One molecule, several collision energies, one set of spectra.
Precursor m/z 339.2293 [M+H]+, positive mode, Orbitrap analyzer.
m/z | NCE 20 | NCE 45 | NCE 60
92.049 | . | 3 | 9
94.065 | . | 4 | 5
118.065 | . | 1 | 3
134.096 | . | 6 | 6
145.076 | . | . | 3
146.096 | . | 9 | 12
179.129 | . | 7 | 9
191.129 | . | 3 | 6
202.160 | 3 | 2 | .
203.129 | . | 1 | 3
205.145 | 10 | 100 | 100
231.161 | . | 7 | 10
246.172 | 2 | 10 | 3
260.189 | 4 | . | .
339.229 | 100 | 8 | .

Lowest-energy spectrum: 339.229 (C19H27N6+) on top. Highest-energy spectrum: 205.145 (C11H17N4+) on top.
FORMULA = C19H26N6
SMILES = Cc1cc(N2CCCC2)nc(N2CCN(Cc3cccnc3)CC2)n1
